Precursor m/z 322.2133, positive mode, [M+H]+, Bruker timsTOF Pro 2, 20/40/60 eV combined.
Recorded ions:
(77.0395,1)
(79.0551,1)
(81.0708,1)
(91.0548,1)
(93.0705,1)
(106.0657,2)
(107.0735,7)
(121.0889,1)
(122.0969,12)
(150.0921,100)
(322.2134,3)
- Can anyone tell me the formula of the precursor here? C17H28N3O3+
- What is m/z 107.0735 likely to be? C7H9N+
- Neutral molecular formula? C17H27N3O3
- Proposed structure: CNC(=O)CC1(O)CCCN(Cc2c(C)cc(OC)nc2C)C1
- Title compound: 2-{3-hydroxy-1-[(6-methoxy-2,4-dimethylpyridin-3-yl)methyl]piperidin-3-yl}-N-methylacetamide
